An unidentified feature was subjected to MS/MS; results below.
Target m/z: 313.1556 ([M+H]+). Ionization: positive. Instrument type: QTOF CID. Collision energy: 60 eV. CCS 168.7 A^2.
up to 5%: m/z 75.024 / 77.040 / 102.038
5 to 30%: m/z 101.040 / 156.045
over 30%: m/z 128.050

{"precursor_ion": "C18H21N2O3+", "formula": "C18H20N2O3", "name": "2-[N-cyclohexyl-1-(quinolin-8-yl)formamido]acetic acid", "smiles": "O=C(O)CN(C(=O)c1cccc2cccnc12)C1CCCCC1"}
